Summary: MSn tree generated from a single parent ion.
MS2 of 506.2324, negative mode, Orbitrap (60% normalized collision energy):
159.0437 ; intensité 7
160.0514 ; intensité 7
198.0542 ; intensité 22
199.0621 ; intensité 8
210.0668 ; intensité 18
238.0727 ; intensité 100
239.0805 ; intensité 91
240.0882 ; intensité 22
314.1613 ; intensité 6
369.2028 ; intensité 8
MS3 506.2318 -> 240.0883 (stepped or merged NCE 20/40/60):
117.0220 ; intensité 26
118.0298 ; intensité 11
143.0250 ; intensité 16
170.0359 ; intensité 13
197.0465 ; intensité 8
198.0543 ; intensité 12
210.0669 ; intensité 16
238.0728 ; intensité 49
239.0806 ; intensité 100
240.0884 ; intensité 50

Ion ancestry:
C26H29FN7O3- -(C14H19FN2O2)-> C12H10N5O-
Ionization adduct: [M-H]-. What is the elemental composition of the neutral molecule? C26H30FN7O3. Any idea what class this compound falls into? Benzodiazines. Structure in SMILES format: O=C(Cc1cc(Nc2ncnc3cc(OCCCN(CC)CCO)ccc23)n[nH]1)Nc1cccc(F)c1. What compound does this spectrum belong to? barasertib-HQPA.
